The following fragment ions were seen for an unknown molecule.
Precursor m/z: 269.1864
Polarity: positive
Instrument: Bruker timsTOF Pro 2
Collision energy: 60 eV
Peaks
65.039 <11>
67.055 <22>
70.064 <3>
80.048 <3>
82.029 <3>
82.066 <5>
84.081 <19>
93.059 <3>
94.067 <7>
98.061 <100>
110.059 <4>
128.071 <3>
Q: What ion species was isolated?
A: [M+H]+
Q: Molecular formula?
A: C14H24N2O3
Q: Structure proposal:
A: CC(C)OC(=O)C1CCN(C(=O)N2CCCC2)CC1
